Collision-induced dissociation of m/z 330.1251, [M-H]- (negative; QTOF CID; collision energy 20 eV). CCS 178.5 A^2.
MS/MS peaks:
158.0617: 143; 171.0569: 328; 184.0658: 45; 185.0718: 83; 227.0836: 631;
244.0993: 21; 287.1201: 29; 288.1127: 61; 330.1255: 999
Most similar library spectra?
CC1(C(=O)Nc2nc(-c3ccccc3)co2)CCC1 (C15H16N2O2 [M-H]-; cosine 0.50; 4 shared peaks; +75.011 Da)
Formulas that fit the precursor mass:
C20H17N3O2 (+0.9 ppm), C12H21F4N3OS (-5.3 ppm), C15H23FNO4P (-7.5 ppm); 54 CHNOPSFCl formulas within 10 ppm
State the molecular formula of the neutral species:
C20H17N3O2
Structure, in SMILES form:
N(C(=O)c1c(-c2ccccc2)noc1C)c1ccc2[nH]c(C)cc2c1
